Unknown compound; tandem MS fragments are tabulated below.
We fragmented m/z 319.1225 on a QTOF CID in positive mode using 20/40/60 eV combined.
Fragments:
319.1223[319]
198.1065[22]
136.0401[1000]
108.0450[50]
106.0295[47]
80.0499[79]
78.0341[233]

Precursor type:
[M+H]+
What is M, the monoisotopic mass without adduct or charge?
318.1150
Composition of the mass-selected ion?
C15H19N4O2S+
Loss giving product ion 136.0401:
C8H13N3S
Anyone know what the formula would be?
C15H18N4O2S
Please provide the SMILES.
COc1ncccc1C(=O)N1CCN(c2nc(C)cs2)CC1
